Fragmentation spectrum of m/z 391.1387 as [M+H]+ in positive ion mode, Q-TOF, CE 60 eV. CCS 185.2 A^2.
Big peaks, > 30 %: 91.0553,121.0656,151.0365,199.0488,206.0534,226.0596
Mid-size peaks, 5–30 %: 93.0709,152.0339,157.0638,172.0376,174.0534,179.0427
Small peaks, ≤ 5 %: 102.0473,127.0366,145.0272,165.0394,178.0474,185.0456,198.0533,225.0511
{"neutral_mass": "390.1304", "candidate_formulas": "C11H16F2N10O4 (-2.5 ppm), C19H17F3N4O2 (+2.7 ppm), C13H28ClFN4O2S2 (-3.1 ppm); 145 CHNOPSFCl formulas within 10 ppm", "formula": "C19H17F3N4O2", "name": "2-(2-methoxyphenyl)-N-[(4H-1,2,4-triazol-3-yl)[3-(trifluoromethyl)phenyl]methyl]acetamide", "smiles": "COc1ccccc1CC(=O)NC(c1cccc(C(F)(F)F)c1)c1nnc[nH]1"}
